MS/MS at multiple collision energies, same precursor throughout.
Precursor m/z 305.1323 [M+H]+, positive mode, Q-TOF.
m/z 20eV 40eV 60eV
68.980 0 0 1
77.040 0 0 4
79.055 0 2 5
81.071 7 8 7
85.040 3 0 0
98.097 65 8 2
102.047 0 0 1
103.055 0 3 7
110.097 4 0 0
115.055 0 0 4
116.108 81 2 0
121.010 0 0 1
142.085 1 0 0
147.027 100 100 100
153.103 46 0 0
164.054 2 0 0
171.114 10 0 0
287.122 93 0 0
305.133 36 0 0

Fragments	287.122 C16H19N2OS+; 171.114 C8H15N2O2+; 153.103 C8H13N2O+; 147.027 C9H7S+; 116.108 C6H14NO+; 98.097 C6H12N+
Formula	C16H20N2O2S
Smiles	O=C(NCc1cc2ccccc2s1)NCC1CCCC1O
